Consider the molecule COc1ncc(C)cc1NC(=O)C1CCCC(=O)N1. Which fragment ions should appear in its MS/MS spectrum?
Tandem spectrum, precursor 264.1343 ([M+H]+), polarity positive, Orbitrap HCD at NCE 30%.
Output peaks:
STRONG at m/z 98.0597 139.0863.
MEDIUM at m/z 55.0176 70.0648 124.0628 232.1083.
WEAK at m/z 112.0754.
